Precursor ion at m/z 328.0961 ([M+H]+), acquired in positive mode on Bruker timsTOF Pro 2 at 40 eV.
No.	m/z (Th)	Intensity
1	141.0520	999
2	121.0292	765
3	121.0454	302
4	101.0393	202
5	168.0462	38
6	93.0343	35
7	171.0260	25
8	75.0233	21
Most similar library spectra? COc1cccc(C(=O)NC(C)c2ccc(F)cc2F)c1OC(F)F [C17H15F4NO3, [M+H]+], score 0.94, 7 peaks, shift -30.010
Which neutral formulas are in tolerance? C10H19Cl2F4N3 (-1.2 ppm), C16H13F4NO2 (+1.8 ppm), C22H11F2N (+8.8 ppm); 69 CHNOPSFCl formulas within 10 ppm
Elemental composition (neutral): C16H13F4NO2
Structure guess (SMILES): CC(NC(=O)c1ccccc1OC(F)F)c1ccc(F)cc1F
